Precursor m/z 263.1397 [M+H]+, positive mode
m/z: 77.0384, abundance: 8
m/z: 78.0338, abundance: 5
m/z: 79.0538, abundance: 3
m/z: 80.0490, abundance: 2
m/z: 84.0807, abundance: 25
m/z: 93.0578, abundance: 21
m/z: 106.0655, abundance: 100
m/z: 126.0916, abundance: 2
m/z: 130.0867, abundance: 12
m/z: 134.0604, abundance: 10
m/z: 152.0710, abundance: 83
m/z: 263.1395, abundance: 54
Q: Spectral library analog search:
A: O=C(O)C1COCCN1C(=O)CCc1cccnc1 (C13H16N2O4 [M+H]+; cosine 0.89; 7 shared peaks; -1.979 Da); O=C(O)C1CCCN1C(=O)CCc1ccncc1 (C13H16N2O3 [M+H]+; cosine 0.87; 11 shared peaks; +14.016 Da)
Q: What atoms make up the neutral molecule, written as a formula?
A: C14H18N2O3
Q: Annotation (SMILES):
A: OC(=O)C1CCCCN1C(=O)CCc1ccncc1
Q: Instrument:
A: Bruker timsTOF Pro 2
Q: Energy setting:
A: stepped 20/40/60 eV
Q: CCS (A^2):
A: 161.0
